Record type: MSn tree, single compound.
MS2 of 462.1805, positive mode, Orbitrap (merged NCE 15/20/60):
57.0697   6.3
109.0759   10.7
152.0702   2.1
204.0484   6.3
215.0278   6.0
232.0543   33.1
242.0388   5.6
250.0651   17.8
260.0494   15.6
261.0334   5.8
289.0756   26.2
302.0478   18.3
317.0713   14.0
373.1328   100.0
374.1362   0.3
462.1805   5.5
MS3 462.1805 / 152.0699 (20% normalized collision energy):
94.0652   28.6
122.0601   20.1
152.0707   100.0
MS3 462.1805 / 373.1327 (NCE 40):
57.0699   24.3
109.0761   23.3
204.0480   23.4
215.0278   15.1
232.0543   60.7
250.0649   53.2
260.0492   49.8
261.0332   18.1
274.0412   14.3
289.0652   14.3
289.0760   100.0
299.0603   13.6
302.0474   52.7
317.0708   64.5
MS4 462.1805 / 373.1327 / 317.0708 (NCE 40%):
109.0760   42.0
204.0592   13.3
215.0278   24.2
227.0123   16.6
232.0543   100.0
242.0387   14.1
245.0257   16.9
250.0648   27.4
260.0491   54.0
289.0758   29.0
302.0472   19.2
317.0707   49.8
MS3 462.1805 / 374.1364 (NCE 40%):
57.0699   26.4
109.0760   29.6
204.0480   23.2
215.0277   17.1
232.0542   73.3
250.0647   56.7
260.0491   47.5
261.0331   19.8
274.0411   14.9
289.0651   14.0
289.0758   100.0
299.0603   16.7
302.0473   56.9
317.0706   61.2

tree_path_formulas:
C21H28N5O5S+, minus C3H7NO2 gives C18H21N4O3S+, minus C4H8 gives C14H13N4O3S+
Q: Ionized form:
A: [M+H]+
Q: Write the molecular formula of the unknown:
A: C21H27N5O5S
Q: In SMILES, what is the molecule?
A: Cc1n[nH]c(C)c1Cc1sc2c(c1C(=O)N1CC(O)CO1)c(=O)n(C)c(=O)n2CC(C)C
Q: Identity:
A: AR-C155858
